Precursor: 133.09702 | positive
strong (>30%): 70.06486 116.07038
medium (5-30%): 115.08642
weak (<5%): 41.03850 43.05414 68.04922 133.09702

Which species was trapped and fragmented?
[M+H]+
Monoisotopic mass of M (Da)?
132.0899
Molecular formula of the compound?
C5H12N2O2
What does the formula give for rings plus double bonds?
1
Which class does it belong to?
Carboxylic acids and derivatives / Amino acids, peptides, and analogues
State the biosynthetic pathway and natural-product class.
Amino acids and Peptides > Small peptides > Aminoacids
Which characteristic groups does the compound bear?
carboxylic acid; primary amine
Putative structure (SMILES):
NCCCC(N)C(=O)O
Any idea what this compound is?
D-ornithine
Anyone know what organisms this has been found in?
Caenorhabditis elegans, Homo sapiens, among others
MS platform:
Orbitrap ID-X
Energy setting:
stepped or merged NCE 15/20/60
